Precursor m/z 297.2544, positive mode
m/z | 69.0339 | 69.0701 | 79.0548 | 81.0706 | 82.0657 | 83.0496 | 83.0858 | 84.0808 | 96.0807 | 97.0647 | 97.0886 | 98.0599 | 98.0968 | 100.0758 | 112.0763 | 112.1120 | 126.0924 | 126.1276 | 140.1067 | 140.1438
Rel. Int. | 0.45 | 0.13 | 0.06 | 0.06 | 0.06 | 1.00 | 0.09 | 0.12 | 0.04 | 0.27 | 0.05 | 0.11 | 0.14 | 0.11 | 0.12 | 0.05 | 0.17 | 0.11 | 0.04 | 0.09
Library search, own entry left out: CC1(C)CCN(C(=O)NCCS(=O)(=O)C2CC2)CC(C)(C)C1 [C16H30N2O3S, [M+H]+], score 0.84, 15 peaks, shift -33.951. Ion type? [M+H]+. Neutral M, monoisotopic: 296.2464. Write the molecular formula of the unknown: C17H32N2O2. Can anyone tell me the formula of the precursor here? C17H33N2O2+. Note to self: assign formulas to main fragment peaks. 97.0647 C6H9O+; 83.0496 C5H7O+; 69.0339 C4H5O+. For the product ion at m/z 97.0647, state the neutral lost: C11H24N2O. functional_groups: urea. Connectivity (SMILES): CC1COCCC1NC(=O)N1CCC(C)(C)CC(C)(C)C1. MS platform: Bruker timsTOF Pro 2. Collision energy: 60 eV. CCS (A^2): 174.1.
